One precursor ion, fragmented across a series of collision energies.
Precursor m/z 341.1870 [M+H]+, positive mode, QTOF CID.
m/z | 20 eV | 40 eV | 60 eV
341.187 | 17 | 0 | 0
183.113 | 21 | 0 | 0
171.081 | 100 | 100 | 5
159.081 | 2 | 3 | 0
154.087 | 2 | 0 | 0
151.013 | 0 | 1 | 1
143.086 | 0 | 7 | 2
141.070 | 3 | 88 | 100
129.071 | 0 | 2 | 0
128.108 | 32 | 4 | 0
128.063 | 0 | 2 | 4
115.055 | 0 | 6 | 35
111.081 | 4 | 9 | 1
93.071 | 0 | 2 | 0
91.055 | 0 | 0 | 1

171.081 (C12H11O+) dominates at low energy and 141.070 (C11H9+) at high energy.
1. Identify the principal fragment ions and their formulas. 183.113 C9H15N2O2+, 171.081 C12H11O+, 141.070 C11H9+, 128.108 C7H14NO+, 115.055 C9H7+
2. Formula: C20H24N2O3
3. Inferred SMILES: COc1ccc2ccccc2c1CNC(=O)NC1CC2OCCCC12
